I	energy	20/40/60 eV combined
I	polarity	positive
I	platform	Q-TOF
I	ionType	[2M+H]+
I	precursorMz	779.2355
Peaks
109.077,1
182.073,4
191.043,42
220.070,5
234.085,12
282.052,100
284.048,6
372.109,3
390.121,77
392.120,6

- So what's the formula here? C15H18F3N5O2S
- Write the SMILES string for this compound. Cn1cc(C2CS(=O)CCN2C(=O)c2cnn(CCC(F)(F)F)c2)cn1
